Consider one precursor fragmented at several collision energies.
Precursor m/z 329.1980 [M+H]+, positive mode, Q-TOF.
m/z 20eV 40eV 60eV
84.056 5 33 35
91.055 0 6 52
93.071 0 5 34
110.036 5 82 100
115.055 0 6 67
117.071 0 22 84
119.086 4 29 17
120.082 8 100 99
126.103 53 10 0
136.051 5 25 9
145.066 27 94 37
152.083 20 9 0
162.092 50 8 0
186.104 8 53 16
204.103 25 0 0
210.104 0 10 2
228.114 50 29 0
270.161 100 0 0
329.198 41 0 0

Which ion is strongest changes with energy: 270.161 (C16H20N3O+) at the low end, 110.036 (C4H4N3O+) at the high end.
1. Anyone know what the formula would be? C18H24N4O2
2. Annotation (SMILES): CC(=O)NC(CC(=O)Nc1ccnn1C(C)C)c1ccc(C)cc1
